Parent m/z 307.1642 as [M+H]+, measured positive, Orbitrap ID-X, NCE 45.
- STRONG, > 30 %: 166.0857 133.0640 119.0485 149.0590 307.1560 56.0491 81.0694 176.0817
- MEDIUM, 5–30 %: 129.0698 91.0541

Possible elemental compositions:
C10H23N6O3P (0.0 ppm), C11H22F4N2O3 (+0.9 ppm), C9H19FN8O3 (+1.7 ppm), C16H22N2O4 (-3.4 ppm); 12 CHNOPSFCl formulas within 5 ppm
Suggest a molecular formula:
C16H22N2O4
double_bond_equivalents:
7
Write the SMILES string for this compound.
O=C(NCC1COc2ccccc2O1)NC1CCC(O)CC1
